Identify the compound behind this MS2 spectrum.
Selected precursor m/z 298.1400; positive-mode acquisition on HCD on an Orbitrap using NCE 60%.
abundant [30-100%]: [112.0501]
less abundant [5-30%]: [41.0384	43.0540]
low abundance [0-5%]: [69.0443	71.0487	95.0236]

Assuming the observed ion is [M+H]+, M is 298.1400 - 1.0073 = 297.1327 Da.
Formula: C13H19N3O5, +0.9 ppm, RDBE 6 (one of 13 candidates at 5 ppm).
Assigned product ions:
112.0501 C4H6N3O+, loss of C9H14O4
95.0236 C4H3N2O+, loss of C9H17NO4
71.0487 C4H7O+, loss of C9H13N3O4
43.0540 C3H7+, loss of C10H13N3O5
41.0384 C3H5+, loss of C10H15N3O5
Annotated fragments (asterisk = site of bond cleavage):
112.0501 *Nc1ccn(*)c(=O)n1
95.0236 *c1ccn(*)c(=O)n1
71.0487 *C(=O)C(C)C
The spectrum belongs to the C13H19N3O5 compound CC(C)C(=O)Nc1ccn(C2CC(O)C(CO)O2)c(=O)n1.
